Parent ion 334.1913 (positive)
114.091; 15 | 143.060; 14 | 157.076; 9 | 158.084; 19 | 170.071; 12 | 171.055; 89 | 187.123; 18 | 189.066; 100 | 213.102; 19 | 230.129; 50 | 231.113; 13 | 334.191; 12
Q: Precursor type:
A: [M+H]+
Q: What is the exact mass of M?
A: 333.1841
Q: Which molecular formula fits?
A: C21H23N3O
Q: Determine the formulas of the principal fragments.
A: 230.129 C13H16N3O+; 213.102 C13H13N2O+; 187.123 C12H15N2+; 171.055 C10H7N2O+; 158.084 C10H10N2+
Q: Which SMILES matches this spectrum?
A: CCCn1cc(-c2ccncc2)cc1C(=O)NC(C)c1ccccc1
Q: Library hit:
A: N-(1-PHENYLETHYL)-1-PROPYL-4-(PYRIDIN-4-YL)-1H-PYRROLE-2-CARBOXAMIDE
Q: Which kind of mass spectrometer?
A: Orbitrap ID-X
Q: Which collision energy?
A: 60% (normalized)
